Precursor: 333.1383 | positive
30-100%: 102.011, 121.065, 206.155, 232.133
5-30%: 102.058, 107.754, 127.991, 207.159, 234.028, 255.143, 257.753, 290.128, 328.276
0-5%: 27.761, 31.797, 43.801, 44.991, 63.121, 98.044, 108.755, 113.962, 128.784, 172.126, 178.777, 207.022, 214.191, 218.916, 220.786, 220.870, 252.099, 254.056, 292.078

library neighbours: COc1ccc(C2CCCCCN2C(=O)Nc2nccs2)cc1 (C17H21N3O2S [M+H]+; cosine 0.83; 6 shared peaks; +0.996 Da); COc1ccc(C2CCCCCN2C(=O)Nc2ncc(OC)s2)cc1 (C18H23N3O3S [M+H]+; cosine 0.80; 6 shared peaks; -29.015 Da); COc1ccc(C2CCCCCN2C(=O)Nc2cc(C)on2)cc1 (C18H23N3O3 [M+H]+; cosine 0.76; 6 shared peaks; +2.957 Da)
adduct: [M+H]+
candidate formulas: C11H23F2N2O5P (-0.7 ppm), C16H20N4O2S (+1.0 ppm), C12H23ClF2N2O4 (-1.3 ppm), C11H24O11 (-2.5 ppm); 64 CHNOPSFCl formulas within 10 ppm
formula: C16H20N4O2S
fragments: 232.133 C14H18NO2+; 206.155 C13H20NO+; 127.991 C3H2N3OS+; 121.065 C8H9O+; 102.011 C2H4N3S+
smiles: COc1ccc(C2CCCCCN2C(=O)Nc2nncs2)cc1
instrument: Bruker timsTOF Pro 2
collision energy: 20/40/60 eV combined
ccs: 249.3
